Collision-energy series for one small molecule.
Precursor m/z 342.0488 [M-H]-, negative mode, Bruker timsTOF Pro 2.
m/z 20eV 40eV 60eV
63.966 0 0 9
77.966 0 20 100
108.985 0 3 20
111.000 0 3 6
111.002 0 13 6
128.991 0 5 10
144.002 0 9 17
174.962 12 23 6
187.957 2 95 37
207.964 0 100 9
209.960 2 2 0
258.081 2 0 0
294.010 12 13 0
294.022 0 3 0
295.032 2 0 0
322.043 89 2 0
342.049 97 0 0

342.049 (C14H14ClFN3O2S-) dominates at low energy and 77.966 (NO2S-) at high energy.
FRAGMENTS: 322.043 C14H13ClN3O2S-; 294.010 C12H9ClN3O2S-; 207.964 C6H4ClFNO2S-; 187.957 C6H3ClNO2S-; 174.962 C6H4ClO2S-; 128.991 C6H3ClF-; 108.985 C6H2Cl-; 77.966 NO2S-
FORMULA: C14H15ClFN3O2S
SMILES: O=S(=O)(NCc1cnn2c1CCCC2)c1ccc(Cl)cc1F
